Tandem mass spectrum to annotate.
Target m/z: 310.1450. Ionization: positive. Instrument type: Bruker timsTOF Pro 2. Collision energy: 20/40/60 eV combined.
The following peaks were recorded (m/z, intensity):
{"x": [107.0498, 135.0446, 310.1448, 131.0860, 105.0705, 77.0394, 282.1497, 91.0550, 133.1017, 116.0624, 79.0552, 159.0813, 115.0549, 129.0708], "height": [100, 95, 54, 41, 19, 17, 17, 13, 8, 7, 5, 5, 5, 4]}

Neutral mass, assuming [M+H]+: 310.1450 - 1.0073 = 309.1377 Da.
Q: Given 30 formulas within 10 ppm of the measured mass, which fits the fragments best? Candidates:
C16H20FNO4 +0.3 ppm, 100%
C12H19N7OS +1.8 ppm, 100%
C19H19NO3 +4.0 ppm, 100%
C14H20ClN5O +6.7 ppm, 100%
C13H20N5O2P +7.3 ppm, 100%
Coverage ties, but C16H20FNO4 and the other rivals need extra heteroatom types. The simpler C19H19NO3 is right (+4.0 ppm; RDBE 11).
Diagnostic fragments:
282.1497 C18H20NO2+, loss of carbon monoxide (CO)
135.0446 C8H7O2+, loss of C11H13NO
131.0860 C10H11+, loss of C9H9NO3
107.0498 C7H7O+, loss of C12H13NO2
105.0705 C8H9+, loss of C11H11NO3
91.0550 C7H7+, loss of C12H13NO3; benzyl/tropylium
77.0394 C6H5+, loss of C13H15NO3; phenyl
Answer: C19H19NO3, Cc1cccc(C2(C(=O)NCc3ccc(C(=O)O)cc3)CC2)c1
